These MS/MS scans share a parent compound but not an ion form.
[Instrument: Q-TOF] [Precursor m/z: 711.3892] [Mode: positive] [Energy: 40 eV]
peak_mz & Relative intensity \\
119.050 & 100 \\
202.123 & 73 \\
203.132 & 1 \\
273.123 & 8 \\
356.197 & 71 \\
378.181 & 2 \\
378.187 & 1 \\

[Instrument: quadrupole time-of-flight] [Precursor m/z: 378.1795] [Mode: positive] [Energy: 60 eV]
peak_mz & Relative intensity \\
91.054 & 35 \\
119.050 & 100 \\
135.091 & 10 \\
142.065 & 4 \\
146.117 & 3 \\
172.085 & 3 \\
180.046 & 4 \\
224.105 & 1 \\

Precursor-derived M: 355.1910 from 711.3892 as [2M+H]+; 355.1903 from 378.1795 as [M+Na]+.
Deduce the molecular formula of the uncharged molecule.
C20H25N3O3
Top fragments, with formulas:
from the [2M+H]+ precursor, 356.197 C20H26N3O3+, 202.123 C13H16NO+, 119.050 C8H7O+
In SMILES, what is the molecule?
Cc1ccc(C(=O)N2CCCCC2c2nnc(C3CCOCC3)o2)cc1
